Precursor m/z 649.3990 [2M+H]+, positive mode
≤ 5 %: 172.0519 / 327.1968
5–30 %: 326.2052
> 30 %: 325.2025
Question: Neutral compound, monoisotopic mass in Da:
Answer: 324.1950
Question: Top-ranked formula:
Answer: C19H24N4O
Question: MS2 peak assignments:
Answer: 325.2025 C19H25N4O+; 172.0519 C9H6N3O+
Question: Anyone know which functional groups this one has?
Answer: amide, benzene ring
Question: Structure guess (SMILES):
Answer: O=C(c1cccc(-c2ncn[nH]2)c1)N(CC1CCCCC1)C1CC1
Question: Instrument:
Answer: Bruker timsTOF Pro 2
Question: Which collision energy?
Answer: 20 eV
Question: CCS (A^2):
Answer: 259.2
